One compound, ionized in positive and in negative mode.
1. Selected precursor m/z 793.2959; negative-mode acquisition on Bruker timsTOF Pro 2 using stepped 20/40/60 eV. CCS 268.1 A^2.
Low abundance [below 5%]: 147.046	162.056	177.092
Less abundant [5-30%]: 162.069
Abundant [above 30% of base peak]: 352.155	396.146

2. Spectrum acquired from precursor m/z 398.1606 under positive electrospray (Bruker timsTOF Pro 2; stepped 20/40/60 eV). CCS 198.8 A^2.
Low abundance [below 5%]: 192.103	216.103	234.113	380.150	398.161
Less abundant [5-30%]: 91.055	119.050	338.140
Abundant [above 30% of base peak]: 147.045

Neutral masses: 397.1516 from 793.2959 as [2M-H]-, 397.1533 from 398.1606 as [M+H]+.
1. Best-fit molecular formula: C22H23NO6
2. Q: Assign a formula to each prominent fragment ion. from the [2M-H]- precursor, 396.146 C22H22NO6-; 352.155 C21H22NO4-; 177.092 C11H13O2-; 162.069 C10H10O2-
3. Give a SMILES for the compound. COc1cc2c(cc1OC)C(CC(=O)O)N(C(=O)c1ccc3c(c1)CCO3)CC2
4. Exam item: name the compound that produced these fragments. 2-[2-(2,3-dihydro-1-benzofuran-5-carbonyl)-6,7-dimethoxy-1,2,3,4-tetrahydroisoquinolin-1-yl]acetic acid
